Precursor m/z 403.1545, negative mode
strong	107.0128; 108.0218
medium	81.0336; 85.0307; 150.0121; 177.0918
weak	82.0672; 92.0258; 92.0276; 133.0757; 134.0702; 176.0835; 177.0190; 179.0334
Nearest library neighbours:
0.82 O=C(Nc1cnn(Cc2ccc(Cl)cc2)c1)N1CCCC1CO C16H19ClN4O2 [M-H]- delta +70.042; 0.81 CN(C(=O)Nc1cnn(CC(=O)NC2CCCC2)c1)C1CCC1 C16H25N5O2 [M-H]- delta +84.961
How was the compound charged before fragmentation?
[M-H]-
What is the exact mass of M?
404.1615
Give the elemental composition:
C20H25ClN4O3
Top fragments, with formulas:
92.0258 C4H2N3-; 85.0307 C4H5O2-; 82.0672 C5H8N-; 81.0336 C5H5O-
Structure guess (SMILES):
CC1(C)CN(C(=O)Nc2cnn(Cc3ccc(Cl)cc3)c2)CC2(CCOC2)O1
MS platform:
Bruker timsTOF Pro 2
Collision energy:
60 eV
CCS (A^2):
208.0
